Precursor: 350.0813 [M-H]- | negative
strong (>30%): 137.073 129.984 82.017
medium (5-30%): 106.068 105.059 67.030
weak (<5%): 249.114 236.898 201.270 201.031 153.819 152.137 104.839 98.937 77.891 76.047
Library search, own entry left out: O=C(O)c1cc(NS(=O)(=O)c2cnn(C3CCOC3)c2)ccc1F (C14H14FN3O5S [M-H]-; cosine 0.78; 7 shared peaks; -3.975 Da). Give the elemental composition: C15H17N3O5S. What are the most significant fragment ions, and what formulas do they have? 137.073 C7H9N2O-, 129.984 C3H2N2O2S-, 67.030 C3H3N2-. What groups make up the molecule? carboxylic acid, aniline nitrogen, sulfonamide, benzene ring, pyrazole. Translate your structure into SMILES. Cc1ccc(NS(=O)(=O)c2cnn(C3CCOC3)c2)cc1C(=O)O. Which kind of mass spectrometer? Bruker timsTOF Pro 2. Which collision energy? 60 eV. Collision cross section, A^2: 178.4.
